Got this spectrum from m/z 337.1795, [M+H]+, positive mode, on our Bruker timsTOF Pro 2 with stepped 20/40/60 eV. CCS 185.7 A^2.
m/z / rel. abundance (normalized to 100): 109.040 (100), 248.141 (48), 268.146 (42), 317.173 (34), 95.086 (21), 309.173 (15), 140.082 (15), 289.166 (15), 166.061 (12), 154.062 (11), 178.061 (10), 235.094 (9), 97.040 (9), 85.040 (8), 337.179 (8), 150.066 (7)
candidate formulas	C15H21FN6O2 (+3.6 ppm), C14H25FN2O6 (+7.6 ppm), C16H26F2O5 (-7.8 ppm); 39 CHNOPSFCl formulas within 10 ppm
formula	C15H21FN6O2
fragments	317.173 C15H21N6O2+; 235.094 C9H11N6O2+; 150.066 C7H8N3O+; 109.040 C5H5N2O+; 97.040 C4H5N2O+; 95.086 C7H11+; 85.040 C3H5N2O+
smiles	Cc1nnc(Cn2nnc(C(=O)NCC3CCC(F)CC3)c2C)o1
